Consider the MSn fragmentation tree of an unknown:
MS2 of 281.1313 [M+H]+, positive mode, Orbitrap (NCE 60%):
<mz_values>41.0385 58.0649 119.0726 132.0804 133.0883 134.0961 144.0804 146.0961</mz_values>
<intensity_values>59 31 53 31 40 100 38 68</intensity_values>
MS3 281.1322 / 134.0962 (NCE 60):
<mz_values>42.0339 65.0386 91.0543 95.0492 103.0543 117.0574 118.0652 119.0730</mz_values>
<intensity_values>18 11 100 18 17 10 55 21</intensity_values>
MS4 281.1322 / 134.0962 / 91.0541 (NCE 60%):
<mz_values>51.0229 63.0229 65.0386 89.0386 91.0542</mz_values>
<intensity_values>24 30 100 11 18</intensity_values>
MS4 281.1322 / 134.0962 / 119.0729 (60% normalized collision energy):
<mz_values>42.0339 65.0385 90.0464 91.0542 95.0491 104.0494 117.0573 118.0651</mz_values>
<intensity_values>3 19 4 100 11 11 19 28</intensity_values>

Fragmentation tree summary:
C14H21N2O2S+, minus C5H9NO2S gives C9H12N+, minus C2H5N gives C7H7+
C14H21N2O2S+, minus C5H9NO2S gives C9H12N+, minus CH3 gives C8H9N+
Suggest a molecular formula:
C14H20N2O2S
Translate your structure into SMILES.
C1CN(C)CC(c2ccccc2)N1S(=O)(=O)C1CC1
